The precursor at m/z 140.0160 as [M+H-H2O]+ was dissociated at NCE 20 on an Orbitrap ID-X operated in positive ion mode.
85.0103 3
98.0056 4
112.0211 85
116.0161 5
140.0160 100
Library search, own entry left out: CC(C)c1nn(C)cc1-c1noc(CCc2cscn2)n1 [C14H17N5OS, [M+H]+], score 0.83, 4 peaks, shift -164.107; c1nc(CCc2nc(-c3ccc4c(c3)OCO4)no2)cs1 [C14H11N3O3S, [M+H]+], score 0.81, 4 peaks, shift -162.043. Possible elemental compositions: C6H7NO2S (-2.9 ppm), C3H5F2NO4 (+4.0 ppm), C4HF2N5 (-4.5 ppm). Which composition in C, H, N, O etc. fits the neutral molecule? C6H7NO2S. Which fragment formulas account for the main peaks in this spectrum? 112.0211 C5H6NS+, 98.0056 C4H4NS+. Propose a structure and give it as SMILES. c1scnc1CCC(=O)O.
